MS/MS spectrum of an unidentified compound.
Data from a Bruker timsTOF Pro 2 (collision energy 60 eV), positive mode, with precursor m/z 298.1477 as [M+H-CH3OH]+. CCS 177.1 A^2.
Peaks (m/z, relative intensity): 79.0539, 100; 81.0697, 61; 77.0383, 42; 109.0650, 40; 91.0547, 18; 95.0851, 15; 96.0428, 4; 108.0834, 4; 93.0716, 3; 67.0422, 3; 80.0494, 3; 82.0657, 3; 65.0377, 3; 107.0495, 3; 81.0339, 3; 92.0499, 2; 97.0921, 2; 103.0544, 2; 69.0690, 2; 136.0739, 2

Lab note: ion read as [M+H-CH3OH]+, so M = 298.1477 + 31.0189 = 329.1666 Da.
formula_candidates=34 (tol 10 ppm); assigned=C16H27NO4S; error=+1.7 ppm; rdbe=4
So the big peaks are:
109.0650 C7H9O+, loss of C8H15NO2S
95.0851 C7H11+, loss of C8H13NO3S
91.0547 C7H7+, loss of C8H17NO3S
81.0697 C6H9+, loss of C9H15NO3S
80.0494 C5H6N+, loss of C10H18O3S
79.0539 C6H7+, loss of C9H17NO3S
77.0383 C6H5+, loss of C9H19NO3S
67.0422 C4H5N+, loss of C11H19O3S
So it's COC(=O)C1CC12CCN(S(=O)(=O)CCC1CCCC1)CC2, which fits C16H27NO4S.
